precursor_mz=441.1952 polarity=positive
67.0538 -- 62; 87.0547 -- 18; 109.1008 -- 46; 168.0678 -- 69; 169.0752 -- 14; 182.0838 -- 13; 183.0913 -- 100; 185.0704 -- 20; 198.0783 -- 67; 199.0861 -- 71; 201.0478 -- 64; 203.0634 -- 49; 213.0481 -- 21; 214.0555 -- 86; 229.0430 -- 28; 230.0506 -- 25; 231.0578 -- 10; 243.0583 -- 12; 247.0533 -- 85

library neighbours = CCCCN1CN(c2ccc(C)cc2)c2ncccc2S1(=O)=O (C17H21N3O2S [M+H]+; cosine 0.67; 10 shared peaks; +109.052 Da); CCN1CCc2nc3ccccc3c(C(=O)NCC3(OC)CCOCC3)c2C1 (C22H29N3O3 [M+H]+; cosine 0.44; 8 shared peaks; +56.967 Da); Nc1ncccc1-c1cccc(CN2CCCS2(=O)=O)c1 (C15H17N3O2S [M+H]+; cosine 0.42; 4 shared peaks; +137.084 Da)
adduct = [M+H]+
formula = C23H28N4O3S
precursor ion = C23H29N4O3S+
smiles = Cc1ccc(N2CN(CC(=O)NCCC3=CCCCC3)S(=O)(=O)c3cccnc32)cc1
instrument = Orbitrap ID-X
collision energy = NCE 60%
